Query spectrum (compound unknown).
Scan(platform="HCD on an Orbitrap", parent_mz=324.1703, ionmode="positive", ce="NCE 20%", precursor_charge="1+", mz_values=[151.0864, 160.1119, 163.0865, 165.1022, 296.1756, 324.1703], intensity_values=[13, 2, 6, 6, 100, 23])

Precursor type [M+H]+; M(neutral) = 324.1703 - 1.0073 = 323.1630 Da.
Within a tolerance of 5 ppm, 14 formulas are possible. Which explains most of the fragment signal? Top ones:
C9H19F2N9O2 +0.1 ppm, 96%
C19H21N3O2 -1.1 ppm, 100%
C10H23FN7O2P -1.4 ppm, 96%
C11H23ClFN7O -2.0 ppm, 79%
Formula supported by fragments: C19H21N3O2, -1.1 ppm, RDBE 11.
Peak-by-peak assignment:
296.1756 C18H22N3O+, loss of carbon monoxide (CO)
165.1022 C9H13N2O+, loss of C10H9NO
163.0865 C9H11N2O+, loss of C10H11NO
151.0864 C8H11N2O+, loss of C11H11NO
Which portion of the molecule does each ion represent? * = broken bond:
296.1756 *CN(CCN(*)c1ccnc(OC)c1)C1Cc2ccccc2C1
151.0864 *CCN(*)c1ccnc(OC)c1
Record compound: 4-(2,3-Dihydro-1H-inden-2-yl)-1-(2-methoxypyridin-4-yl)piperazin-2-one [C19H21N3O2] COc1cc(N2CCN(C3Cc4ccccc4C3)CC2=O)ccn1
